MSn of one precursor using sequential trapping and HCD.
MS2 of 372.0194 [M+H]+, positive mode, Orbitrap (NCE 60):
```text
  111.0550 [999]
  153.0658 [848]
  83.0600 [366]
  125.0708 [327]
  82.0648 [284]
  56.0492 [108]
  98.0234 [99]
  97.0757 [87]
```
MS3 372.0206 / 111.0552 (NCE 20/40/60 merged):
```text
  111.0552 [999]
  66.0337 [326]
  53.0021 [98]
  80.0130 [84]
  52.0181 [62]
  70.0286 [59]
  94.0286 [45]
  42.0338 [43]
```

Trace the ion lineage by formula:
C13H15IN3O2+, minus C8H8INO gives C5H7N2O+
{"formula": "C13H14IN3O2", "smiles": "CC1=NNC(=O)C(CC(=O)Nc2ccc(I)cc2)C1"}
